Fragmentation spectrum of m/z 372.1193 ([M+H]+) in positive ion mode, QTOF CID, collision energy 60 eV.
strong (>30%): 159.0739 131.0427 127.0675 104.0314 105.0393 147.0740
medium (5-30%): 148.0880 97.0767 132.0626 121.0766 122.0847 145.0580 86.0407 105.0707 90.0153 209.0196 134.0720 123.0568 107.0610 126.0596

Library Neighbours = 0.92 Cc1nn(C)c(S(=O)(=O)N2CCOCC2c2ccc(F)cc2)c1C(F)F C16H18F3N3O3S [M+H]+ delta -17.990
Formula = C16H19F2N3O3S
Precursor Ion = C16H20F2N3O3S+
Smiles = Cc1nn(C)c(S(=O)(=O)N2CCOCC2c2ccccc2)c1C(F)F
